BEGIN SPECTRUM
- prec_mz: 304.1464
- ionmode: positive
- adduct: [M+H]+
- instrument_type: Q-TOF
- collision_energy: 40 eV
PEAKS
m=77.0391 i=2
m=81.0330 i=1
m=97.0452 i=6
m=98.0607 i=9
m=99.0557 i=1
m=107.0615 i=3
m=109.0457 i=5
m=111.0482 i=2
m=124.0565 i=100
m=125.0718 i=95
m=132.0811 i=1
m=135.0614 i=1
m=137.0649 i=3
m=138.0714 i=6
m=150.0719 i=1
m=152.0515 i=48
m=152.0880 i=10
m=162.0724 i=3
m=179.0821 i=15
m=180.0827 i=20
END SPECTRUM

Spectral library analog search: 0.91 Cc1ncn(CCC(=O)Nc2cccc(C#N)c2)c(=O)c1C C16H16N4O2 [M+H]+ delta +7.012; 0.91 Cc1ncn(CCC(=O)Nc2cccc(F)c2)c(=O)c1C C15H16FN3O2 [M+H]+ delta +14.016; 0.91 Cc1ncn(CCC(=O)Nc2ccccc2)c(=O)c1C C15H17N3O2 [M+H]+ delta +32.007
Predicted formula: C16H18FN3O2
What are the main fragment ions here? 180.0827 C10H11FNO+; 179.0821 C9H11N2O2+; 152.0880 C9H11FN+; 152.0515 C8H7FNO+; 138.0714 C8H9FN+; 124.0565 C7H7FN+; 109.0457 C7H6F+; 97.0452 C6H6F+
Please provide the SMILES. Cc1ccc(NC(=O)CCn2cnc(C)c(C)c2=O)cc1F
